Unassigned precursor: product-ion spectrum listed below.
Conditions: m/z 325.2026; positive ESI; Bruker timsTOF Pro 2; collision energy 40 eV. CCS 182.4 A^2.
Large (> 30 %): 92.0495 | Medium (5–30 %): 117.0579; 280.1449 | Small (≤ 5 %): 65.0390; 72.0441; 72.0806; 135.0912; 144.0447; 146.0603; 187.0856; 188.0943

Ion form [M+H]+; neutral M computed as 325.2026 - 1.0073 = 324.1953.
Taking C19H24N4O from the 25 candidates at 10 ppm (+1.0 ppm error, RDBE 10).
Fragment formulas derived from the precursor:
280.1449 C17H18N3O+, loss of dimethylamine or ethylamine (C2H7N)
188.0943 C11H12N2O+, loss of C8H13N2
146.0603 C9H8NO+, loss of C10H17N3
117.0579 C8H7N+, loss of C11H18N3O
92.0495 C6H6N+, loss of C13H19N3O
Substructures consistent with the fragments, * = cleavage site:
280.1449 *CCN(Cc1cccnc1)C(=O)C1CC1c1cccnc1
146.0603 *C(=O)C1CC1c1cccnc1
117.0579 *C1CC1c1cccnc1
92.0495 *Cc1cccnc1
Structure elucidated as CN(C)CCN(Cc1cccnc1)C(=O)C1CC1c1cccnc1; its formula is C19H24N4O.
